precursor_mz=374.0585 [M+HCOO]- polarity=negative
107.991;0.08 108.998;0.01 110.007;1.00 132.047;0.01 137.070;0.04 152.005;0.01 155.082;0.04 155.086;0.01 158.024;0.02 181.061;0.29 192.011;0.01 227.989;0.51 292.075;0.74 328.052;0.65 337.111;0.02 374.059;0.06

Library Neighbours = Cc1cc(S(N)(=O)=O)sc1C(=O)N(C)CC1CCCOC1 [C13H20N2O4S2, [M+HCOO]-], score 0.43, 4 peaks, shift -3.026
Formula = C13H16ClN3O3S
Precursor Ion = C14H17ClN3O5S-
Fragments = 328.052 C13H15ClN3O3S-, 292.075 C13H14N3O3S-, 181.061 C8H9N2O3-, 110.007 C5H4NS-, 107.991 C5H2NS-
Smiles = O=C(NCCCN1C(=O)CCC1=O)NCc1ccc(Cl)s1
Instrument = Bruker timsTOF Pro 2
Collision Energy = 20/40/60 eV combined
Ccs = 182.5
